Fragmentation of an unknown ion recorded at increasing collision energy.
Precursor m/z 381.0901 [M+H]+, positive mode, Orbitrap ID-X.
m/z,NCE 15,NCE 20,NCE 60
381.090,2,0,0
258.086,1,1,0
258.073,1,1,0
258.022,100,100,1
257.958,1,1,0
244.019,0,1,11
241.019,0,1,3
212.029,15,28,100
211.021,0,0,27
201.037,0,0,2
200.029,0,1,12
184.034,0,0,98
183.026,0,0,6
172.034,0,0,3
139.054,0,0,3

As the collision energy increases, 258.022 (C13H8NO3S+) gives way to 212.029 (C13H8OS+) as the dominant ion.
FRAGMENTS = 258.022 C13H8NO3S+; 212.029 C13H8OS+; 211.021 C13H7OS+; 200.029 C12H8OS+; 184.034 C12H8S+
FORMULA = C20H16N2O4S
CLASS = Benzenoids > Benzene and substituted derivatives > Anilides
SMILES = COc1ccccc1NC(=O)c1ccccc1Sc1ccc([N+](=O)[O-])cc1
NAME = RN-18
